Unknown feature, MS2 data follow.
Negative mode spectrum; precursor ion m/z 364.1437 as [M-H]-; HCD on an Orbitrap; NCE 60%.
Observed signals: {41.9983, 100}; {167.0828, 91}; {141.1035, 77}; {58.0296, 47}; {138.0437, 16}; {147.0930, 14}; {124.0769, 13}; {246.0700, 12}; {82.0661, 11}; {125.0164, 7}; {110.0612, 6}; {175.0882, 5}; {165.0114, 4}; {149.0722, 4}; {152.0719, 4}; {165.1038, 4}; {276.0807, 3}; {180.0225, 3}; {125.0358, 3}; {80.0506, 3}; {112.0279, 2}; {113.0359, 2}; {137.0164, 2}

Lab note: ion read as [M-H]-, so M = 364.1437 + 1.0073 = 365.1510 Da.
34 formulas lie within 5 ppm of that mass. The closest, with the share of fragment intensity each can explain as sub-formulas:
C10H24N9O2PS -0.4 ppm, 100%
C18H24ClN3O3 +1.0 ppm, 100%
C14H25FN3O5P -1.7 ppm, 100%
Parsimony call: C18H24ClN3O3 (+1.0 ppm, RDBE 8) beats C10H24N9O2PS, which covers the fragments equally but needs more heteroatom kinds.
Breaking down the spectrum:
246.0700 C14H13ClNO-, loss of C4H10N2O2
167.0828 C8H11N2O2-, loss of C10H12ClNO
147.0930 C9H11N2-, loss of C9H12ClNO3
141.1035 C7H13N2O-, loss of C11H10ClNO2
125.0164 C7H6Cl-, loss of C11H17N3O3
124.0769 C7H10NO-, loss of C11H13ClN2O2
82.0661 C5H8N-, loss of C13H15ClN2O3
58.0296 C2H4NO-, loss of C16H19ClN2O2
41.9983 CNO-, loss of C17H23ClN2O2; cyanate
Pretty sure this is CNC(=O)C1(NC(=O)CC(NC(C)=O)c2ccc(Cl)cc2)CCCC1 - formula checks out as C18H24ClN3O3.
